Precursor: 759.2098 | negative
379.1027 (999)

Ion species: [2M-H]-. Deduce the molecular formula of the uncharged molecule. C17H15F3N4O3. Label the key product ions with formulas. 379.1027 C17H14F3N4O3-. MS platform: Bruker timsTOF Pro 2. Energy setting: 20 eV. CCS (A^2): 272.1.
